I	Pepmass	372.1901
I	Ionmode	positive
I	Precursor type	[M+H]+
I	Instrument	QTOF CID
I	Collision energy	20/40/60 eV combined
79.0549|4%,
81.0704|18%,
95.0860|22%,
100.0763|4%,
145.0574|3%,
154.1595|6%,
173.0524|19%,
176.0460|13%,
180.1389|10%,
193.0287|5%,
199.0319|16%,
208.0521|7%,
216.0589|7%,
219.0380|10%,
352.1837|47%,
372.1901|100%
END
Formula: C18H24F3N3O2
Name: 2-cyclohexyl-N-[6-methoxy-2-(trifluoromethyl)pyridin-3-yl]pyrrolidine-1-carboxamide
Smiles: COc1ccc(NC(=O)N2CCCC2C2CCCCC2)c(C(F)(F)F)n1
